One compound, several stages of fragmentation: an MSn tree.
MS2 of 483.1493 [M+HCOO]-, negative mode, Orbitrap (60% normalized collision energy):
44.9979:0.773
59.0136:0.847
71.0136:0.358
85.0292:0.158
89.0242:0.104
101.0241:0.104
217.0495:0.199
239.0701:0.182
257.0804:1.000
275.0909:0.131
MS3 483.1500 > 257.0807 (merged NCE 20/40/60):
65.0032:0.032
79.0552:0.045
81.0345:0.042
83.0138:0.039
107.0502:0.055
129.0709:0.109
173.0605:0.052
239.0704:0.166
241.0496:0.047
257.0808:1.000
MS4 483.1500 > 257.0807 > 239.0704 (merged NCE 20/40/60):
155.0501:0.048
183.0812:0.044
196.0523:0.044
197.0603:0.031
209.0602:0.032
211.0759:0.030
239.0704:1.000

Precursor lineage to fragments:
C22H27O12- -(C7H14O8)-> C15H13O4- -(H2O)-> C15H11O3-
formula: C21H26O10
class: Benzopyrans / 1-benzopyrans
np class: Polyketides > Chromanes
smiles: Cc1cc(=O)c2c(O)c3c(cc2o1)OC(C(C)(C)OC1OC(CO)C(O)C(O)C1O)C3
name: Monnieriside g
reported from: Cnidium monnieri
